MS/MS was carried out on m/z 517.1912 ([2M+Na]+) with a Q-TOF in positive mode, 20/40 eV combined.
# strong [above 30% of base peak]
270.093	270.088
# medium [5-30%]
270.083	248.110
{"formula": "C14H14FNO2"}
